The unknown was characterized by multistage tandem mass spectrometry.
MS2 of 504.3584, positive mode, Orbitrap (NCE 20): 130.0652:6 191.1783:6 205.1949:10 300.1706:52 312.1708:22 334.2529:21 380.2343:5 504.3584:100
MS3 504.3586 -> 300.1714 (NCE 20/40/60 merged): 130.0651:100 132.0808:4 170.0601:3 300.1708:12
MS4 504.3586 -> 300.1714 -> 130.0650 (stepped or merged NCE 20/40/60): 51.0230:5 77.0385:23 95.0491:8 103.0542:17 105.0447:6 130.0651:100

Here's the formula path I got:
C32H46N3O2+ -(C15H24)-> C17H22N3O2+ -(C8H14N2O2)-> C9H8N+
- Ionization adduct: [M+H]+
- Empirical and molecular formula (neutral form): C32H45N3O2
- Write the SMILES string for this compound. CC(C)CC1NC(=O)C2CC34CC5C6(C)CCCC(C)(C)C6CCC5(C)N(c5ccccc53)C4N2C1=O
